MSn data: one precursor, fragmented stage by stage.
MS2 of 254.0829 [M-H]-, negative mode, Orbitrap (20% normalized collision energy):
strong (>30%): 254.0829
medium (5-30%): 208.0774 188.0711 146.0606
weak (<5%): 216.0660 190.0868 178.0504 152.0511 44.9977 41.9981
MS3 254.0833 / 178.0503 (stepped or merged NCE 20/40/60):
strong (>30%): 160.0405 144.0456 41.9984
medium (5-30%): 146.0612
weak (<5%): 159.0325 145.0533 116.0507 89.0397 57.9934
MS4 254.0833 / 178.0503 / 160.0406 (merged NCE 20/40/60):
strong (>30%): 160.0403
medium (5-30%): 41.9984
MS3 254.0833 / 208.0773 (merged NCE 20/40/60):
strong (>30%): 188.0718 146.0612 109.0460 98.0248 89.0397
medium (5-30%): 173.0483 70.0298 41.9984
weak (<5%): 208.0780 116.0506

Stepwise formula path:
C12H13FNO4-, minus CH2O2 gives C11H11FNO2-
FORMULA	C12H14FNO4
SMILES	Cc1ccc(F)c(C(=O)NCC(C)(O)C(=O)O)c1
